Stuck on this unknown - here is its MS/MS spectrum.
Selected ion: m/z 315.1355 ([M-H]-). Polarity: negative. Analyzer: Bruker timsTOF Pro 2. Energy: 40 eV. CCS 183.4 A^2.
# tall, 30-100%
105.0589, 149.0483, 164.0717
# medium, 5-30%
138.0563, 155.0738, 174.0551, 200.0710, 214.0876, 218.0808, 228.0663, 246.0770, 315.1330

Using [M-H]-, the arithmetic 315.1355 + 1.0073 gives 316.1428 Da for M.
Neutral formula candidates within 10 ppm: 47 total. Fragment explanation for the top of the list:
C17H20N2O4 +1.5 ppm, 100%
C12H21ClN6O2 +4.2 ppm, 97%
C11H21N6O3P +4.7 ppm, 100%
C10H17FN8O3 +6.4 ppm, 100%
C8H19F3N8S +7.0 ppm, 100%
Parsimony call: C17H20N2O4 (+1.5 ppm, RDBE 9) beats C11H21N6O3P, which covers the fragments equally but needs more heteroatom kinds.
Taking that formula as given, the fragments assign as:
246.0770 C13H12NO4-, loss of C4H7N
218.0808 C12H12NO3-, loss of C5H7NO
164.0717 C9H10NO2-, loss of C8H9NO2
149.0483 C8H7NO2-, loss of C9H12NO2
105.0589 C7H7N-, loss of C10H12NO4
Interpreted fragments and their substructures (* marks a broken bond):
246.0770 *C(=O)CC(*)C(=O)Nc1cc(C(=O)OC)ccc1C
164.0717 *Nc1cc(C(=O)OC)ccc1C
105.0589 *Nc1cc(*)ccc1C
Solution: methyl 3-(1-cyclopropyl-5-oxopyrrolidine-3-amido)-4-methylbenzoate (C17H20N2O4), SMILES COC(=O)c1ccc(C)c(NC(=O)C2CC(=O)N(C3CC3)C2)c1.
